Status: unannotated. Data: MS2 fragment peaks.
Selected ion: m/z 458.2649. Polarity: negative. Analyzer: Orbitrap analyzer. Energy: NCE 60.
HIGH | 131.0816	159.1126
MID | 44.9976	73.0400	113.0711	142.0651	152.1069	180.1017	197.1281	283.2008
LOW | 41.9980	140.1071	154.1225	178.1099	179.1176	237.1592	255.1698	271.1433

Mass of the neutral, [M+HCOO]- basis: 458.2649 - 44.9982 = 413.2667 Da
Candidates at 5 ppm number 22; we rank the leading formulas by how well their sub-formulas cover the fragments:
C24H35N3O3 -2.8 ppm, 100%
C20H31N9O +3.7 ppm, 100%
C18H36N7O2P -0.3 ppm, 99%
C17H32FN9O2 +1.0 ppm, 99%
Fragment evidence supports C24H35N3O3 and C20H31N9O equally; accepted formula C24H35N3O3 at -2.8 ppm with RDBE 9.
Which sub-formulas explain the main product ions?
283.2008 C15H27N2O3-, loss of C10H9NO2
197.1281 C10H17N2O2-, loss of C15H19NO3
180.1017 C10H14NO2-, loss of C15H22N2O3
159.1126 C7H15N2O2-, loss of C18H21NO3
152.1069 C9H14NO-, loss of C16H22N2O4
Observed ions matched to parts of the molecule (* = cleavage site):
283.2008 *C(NC(=O)C1CCC(C)CC1)C(=O)NCCCOCC
197.1281 *NC(=O)C(*)NC(=O)C1CCC(C)CC1
180.1017 *C(=O)C(*)NC(=O)C1CCC(C)CC1
159.1126 *NC(*)C(=O)NCCCOCC
Answer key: N-(3-ETHOXYPROPYL)-3-(1H-INDOL-3-YL)-2-[(4-METHYLCYCLOHEXYL)FORMAMIDO]PROPANAMIDE (C24H35N3O3); SMILES CCOCCCNC(=O)C(Cc1c[nH]c2ccccc12)NC(=O)C1CCC(C)CC1
Is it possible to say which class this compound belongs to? Carboxylic acids and derivatives / Amino acids, peptides, and analogues
